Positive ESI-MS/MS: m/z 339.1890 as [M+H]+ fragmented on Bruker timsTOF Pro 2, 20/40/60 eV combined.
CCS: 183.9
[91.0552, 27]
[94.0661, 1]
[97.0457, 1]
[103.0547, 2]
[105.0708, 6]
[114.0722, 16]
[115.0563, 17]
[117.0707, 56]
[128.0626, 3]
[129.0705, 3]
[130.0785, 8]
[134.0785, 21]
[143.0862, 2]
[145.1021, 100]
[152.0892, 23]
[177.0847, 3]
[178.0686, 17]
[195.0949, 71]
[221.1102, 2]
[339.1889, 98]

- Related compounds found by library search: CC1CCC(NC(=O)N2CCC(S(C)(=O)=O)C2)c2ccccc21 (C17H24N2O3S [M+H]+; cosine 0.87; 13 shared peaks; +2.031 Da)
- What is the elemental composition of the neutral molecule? C18H24F2N2O2
- Determine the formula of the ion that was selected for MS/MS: C18H25F2N2O2+
- What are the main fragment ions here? 195.0949 C7H13F2N2O2+, 152.0892 C6H12F2NO+, 134.0785 C6H10F2N+, 117.0707 C6H10FO+, 91.0552 C4H8FO+
- Structure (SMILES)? CC(NC(=O)N1CCC(O)(C(F)F)CC1)c1cccc(C2CC2)c1
